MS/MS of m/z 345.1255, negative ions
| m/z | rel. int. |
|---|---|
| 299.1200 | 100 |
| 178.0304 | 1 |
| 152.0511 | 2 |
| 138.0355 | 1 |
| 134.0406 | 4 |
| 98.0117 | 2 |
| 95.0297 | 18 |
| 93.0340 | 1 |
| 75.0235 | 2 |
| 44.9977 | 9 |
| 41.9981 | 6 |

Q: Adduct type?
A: [M+HCOO]-
Q: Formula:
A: C17H17FN2O2
Q: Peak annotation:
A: 299.1200 C17H16FN2O2-, 134.0406 C8H5FN-, 95.0297 C6H4F-, 41.9981 CNO-
Q: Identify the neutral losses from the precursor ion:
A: CH2O2 (formic acid from the adduct) to 299.1200
Q: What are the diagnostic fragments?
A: 41.9981 = cyanate
Q: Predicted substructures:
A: amide, benzene ring, aryl fluoride
Q: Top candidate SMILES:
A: CC(NC(=O)CNC(=O)c1cccc(F)c1)c1ccccc1
Q: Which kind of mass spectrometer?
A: Orbitrap ID-X
Q: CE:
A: stepped or merged NCE 15/20/60
